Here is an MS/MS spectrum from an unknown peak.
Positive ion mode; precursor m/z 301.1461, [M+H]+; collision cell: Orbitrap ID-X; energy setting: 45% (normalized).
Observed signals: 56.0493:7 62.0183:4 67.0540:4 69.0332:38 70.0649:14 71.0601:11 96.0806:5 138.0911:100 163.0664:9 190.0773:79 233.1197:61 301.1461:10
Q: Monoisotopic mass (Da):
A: 300.1386
Q: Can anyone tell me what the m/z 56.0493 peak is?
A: C3H6N+
Q: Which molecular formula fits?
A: C16H17FN4O
Q: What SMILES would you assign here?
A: O=C(C1CC1)N1CCN(c2ncnc3ccc(F)cc23)CC1
